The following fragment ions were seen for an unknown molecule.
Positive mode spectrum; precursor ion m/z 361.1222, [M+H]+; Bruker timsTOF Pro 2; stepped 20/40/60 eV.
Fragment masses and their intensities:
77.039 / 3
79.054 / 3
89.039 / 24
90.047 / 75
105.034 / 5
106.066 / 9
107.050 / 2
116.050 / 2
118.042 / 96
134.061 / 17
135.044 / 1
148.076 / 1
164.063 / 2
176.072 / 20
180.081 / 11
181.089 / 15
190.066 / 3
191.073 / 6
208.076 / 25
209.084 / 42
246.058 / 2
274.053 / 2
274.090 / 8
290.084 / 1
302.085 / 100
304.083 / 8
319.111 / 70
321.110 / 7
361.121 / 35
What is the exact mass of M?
360.1144
Precursor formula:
C18H21N2O4S+
Annotated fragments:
319.111 C16H19N2O3S+; 302.085 C16H16NO3S+; 208.076 C14H10NO+; 118.042 C8H6O+; 90.047 C7H6+
Calculated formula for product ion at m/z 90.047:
C7H6+
Which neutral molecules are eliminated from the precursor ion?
C2H2O (ketene) to 319.111
Notable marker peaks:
105.034 = benzoyl
Write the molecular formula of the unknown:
C18H20N2O4S
Rings/DBs:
10
Functional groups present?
amide; benzene ring
Best-matching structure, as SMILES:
CCS(=O)(=O)c1ccc(NC(=O)c2ccc(CNC(C)=O)cc2)cc1
What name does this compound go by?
4-(acetamidomethyl)-N-[4-(ethanesulfonyl)phenyl]benzamide
